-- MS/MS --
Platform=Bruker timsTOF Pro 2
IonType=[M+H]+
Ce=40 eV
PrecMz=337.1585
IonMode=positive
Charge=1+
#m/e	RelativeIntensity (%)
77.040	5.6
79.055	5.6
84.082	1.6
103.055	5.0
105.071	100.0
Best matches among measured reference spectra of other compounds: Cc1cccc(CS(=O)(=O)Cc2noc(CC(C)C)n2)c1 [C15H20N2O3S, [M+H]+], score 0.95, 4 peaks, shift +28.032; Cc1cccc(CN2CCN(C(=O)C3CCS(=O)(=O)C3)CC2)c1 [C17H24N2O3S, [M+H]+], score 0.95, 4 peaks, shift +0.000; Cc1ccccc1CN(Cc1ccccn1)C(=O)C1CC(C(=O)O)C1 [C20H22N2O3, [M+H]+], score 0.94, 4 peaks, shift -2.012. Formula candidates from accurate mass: C17H24N2O3S (+1.4 ppm), C14H22F6O2 (-3.5 ppm), C14H28N2O3S2 (-8.7 ppm); 49 CHNOPSFCl formulas within 10 ppm. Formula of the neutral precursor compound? C17H24N2O3S. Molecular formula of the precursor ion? C17H25N2O3S+. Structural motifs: amide, sulfonamide, benzene ring, piperidine. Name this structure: N-(1-cyclopropanecarbonylpiperidin-4-yl)-1-(3-methylphenyl)methanesulfonamide. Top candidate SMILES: Cc1cccc(CS(=O)(=O)NC2CCN(C(=O)C3CC3)CC2)c1.
